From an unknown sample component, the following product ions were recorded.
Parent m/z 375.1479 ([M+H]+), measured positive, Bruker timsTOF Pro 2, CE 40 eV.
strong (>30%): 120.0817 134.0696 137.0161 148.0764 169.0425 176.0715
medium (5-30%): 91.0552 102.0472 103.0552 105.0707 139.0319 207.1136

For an [M+H]+ ion, the uncharged species has mass 375.1479 - 1.0073 = 374.1406 Da.
Elemental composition C20H23ClN2O3 (+2.4 ppm, RDBE 10), picked from 106 formulas within 10 ppm.
Subformula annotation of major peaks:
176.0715 C10H10NO2+, loss of C10H14ClNO
169.0425 C9H10ClO+, loss of C11H14N2O2
148.0764 C9H10NO+, loss of C11H14ClNO2
137.0161 C8H6Cl+, loss of C12H18N2O3
120.0817 C8H10N+, loss of C12H14ClNO3
Cleavage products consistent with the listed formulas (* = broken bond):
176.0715 *C(=O)c1ccc(CNC(C)=O)cc1
169.0425 *C(COC)c1ccc(Cl)cc1
148.0764 *c1ccc(CNC(C)=O)cc1
137.0161 *CC(*)c1ccc(Cl)cc1
With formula C20H23ClN2O3, the structure that explains the spectrum is COCC(c1ccc(Cl)cc1)N(C)C(=O)c1ccc(CNC(C)=O)cc1.
